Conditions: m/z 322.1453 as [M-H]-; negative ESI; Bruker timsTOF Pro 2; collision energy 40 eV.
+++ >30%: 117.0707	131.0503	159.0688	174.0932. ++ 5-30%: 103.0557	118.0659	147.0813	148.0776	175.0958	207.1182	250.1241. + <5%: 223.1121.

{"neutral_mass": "323.1521", "precursor_ion": "C20H20NO3-", "formula": "C20H21NO3", "smiles": "O=C(O)c1ccc(CCC(=O)N2CCC(c3ccccc3)C2)cc1"}
